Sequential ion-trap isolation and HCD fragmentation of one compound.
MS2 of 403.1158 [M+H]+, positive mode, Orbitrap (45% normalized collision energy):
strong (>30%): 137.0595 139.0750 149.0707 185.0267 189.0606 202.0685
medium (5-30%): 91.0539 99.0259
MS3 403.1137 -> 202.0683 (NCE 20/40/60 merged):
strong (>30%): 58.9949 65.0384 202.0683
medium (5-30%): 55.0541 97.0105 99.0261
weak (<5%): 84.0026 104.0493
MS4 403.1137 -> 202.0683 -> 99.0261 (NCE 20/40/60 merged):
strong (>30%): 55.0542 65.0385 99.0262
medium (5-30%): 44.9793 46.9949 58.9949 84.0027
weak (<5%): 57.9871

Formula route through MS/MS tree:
C20H23N2O3S2+ -(C8H11NO3S)-> C12H12NS+
FORMULA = C20H22N2O3S2
SMILES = COc1ccc(S(=O)(=O)NCCc2sc(-c3ccccc3)nc2C)cc1C
